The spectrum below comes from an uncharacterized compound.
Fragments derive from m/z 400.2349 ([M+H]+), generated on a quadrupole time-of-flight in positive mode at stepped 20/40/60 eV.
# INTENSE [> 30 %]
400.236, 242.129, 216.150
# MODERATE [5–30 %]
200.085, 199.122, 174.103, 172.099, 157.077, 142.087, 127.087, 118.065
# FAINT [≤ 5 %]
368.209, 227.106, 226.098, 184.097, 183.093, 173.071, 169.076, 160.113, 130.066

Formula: C21H29N5O3
Groups: methoxy, urea, carbamate, benzene ring, piperidine, pyrazole
Smiles: COC(=O)N1CCC(NC(=O)Nc2cnn(-c3ccccc3C)c2C(C)C)CC1
